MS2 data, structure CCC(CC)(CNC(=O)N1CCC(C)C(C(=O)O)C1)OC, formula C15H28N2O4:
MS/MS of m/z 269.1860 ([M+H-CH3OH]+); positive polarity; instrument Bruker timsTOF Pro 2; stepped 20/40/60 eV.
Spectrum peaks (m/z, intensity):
98.097 60 [C6H12N+] | 100.113 13 [C6H14N+] | 126.092 46 [C7H12NO+] | 142.086 34 [C7H12NO2+] | 144.103 43 [C7H14NO2+] | 169.097 16 [C8H13N2O2+] | 170.081 18 [C8H12NO3+] | 269.187 100 [C14H25N2O3+]
Collision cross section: 160.2
